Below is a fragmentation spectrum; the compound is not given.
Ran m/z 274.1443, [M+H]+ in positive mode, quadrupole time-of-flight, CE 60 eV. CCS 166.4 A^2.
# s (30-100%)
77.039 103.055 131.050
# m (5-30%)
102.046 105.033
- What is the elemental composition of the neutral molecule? C16H19NO3
- Compound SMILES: c1ccc2cc(CN3CCC(C)(C(=O)O)CC3)oc2c1
